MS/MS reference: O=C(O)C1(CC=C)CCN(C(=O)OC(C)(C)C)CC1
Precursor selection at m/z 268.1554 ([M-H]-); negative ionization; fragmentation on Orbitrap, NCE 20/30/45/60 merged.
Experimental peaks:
57.034[11] [C3H5O-]  73.065[28] [C4H9O-]  168.102[24] [C9H14NO2-]  268.155[100] [C14H22NO4-]
